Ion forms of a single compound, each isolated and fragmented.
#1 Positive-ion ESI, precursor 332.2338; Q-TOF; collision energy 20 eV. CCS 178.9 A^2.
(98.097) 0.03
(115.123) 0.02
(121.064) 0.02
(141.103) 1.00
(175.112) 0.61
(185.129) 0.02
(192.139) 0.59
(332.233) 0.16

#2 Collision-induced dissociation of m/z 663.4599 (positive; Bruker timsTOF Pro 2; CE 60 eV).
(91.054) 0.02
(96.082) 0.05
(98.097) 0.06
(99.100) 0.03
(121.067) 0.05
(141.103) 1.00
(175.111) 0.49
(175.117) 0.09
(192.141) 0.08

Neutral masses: 331.2265 from 332.2338 as [M+H]+; 331.2263 from 663.4599 as [2M+H]+.
Q: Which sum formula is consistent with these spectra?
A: C19H29N3O2
Q: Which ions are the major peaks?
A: from the [M+H]+ precursor, 192.139 C12H18NO+, 175.112 C12H15O+, 141.103 C7H13N2O+
Q: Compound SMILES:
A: COc1ccc(C2(CNC(=O)NCC3CCNCC3)CCC2)cc1
